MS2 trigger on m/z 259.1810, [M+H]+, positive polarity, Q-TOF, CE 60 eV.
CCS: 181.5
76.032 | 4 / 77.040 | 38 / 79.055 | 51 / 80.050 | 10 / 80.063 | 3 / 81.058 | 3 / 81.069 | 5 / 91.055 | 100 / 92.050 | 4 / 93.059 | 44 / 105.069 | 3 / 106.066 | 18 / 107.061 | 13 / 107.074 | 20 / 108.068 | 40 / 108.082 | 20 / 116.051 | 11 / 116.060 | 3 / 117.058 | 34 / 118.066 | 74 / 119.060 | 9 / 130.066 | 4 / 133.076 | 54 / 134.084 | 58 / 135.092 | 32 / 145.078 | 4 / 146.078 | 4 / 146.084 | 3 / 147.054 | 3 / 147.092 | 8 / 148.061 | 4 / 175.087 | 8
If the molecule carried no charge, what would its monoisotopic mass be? 258.1732. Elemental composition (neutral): C16H22N2O. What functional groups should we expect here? amide; aniline nitrogen; benzene ring. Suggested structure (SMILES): O=C(CCC1CCCC1)Nc1ccc2c(c1)CCN2.
